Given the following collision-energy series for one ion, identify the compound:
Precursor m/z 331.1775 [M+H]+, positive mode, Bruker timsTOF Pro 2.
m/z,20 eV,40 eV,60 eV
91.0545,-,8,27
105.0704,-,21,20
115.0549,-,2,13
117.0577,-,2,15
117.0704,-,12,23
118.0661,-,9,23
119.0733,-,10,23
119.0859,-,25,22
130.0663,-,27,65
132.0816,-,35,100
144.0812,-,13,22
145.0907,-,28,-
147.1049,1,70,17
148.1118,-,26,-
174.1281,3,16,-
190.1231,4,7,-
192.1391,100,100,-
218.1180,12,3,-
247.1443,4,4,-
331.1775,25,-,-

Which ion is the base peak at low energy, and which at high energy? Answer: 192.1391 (C12H18NO+) and 132.0816 (C9H10N+), respectively.
- Which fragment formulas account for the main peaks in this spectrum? 218.1180 C13H16NO2+, 192.1391 C12H18NO+, 174.1281 C12H16N+, 147.1049 C10H13N+, 145.0907 C10H11N+, 144.0812 C10H10N+, 132.0816 C9H10N+, 130.0663 C9H8N+
- What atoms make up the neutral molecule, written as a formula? C17H22N4O3
- Resolved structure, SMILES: CCc1ccc(C2CN(C(=O)NCc3nonc3C)CCO2)cc1
